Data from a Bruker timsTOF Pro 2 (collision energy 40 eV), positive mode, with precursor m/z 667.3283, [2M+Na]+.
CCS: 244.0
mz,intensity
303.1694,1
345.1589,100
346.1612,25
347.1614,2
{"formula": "C17H23FN2O3"}
